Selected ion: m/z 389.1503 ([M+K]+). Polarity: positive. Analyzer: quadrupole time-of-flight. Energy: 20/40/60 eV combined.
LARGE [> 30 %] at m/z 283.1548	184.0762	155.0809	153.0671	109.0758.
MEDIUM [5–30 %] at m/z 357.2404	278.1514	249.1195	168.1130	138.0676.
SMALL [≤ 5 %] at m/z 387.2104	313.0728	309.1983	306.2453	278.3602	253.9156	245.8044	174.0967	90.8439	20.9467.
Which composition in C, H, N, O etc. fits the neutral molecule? C19H22N6O. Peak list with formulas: 168.1130 C8H14N3O+, 138.0676 C6H13KN+, 109.0758 C6H9N2+. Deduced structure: C1CC(CNc2ccnc3ccncc23)C(c2cnn(C)c2)N(C)C1=O.
